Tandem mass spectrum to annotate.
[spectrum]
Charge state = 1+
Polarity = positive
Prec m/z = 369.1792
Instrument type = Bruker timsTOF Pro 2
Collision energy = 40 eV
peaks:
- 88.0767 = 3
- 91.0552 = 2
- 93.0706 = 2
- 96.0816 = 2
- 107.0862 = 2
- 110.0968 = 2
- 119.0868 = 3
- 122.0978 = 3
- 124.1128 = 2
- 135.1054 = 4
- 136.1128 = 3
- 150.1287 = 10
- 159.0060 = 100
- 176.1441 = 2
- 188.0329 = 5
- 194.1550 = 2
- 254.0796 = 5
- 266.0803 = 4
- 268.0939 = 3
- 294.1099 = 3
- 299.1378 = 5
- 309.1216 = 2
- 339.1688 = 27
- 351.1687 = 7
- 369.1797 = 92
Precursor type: [M+H]+. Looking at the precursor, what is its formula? C19H24F3N2O2+. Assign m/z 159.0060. C7H2F3O+. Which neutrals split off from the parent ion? H2O (water) to 351.1687, CH2O (formaldehyde) to 339.1688. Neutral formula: C19H23F3N2O2. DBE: 8. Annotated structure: CCN1CC2(CCN(C(=O)c3ccc(F)c(F)c3F)CC2)C2COCC21.
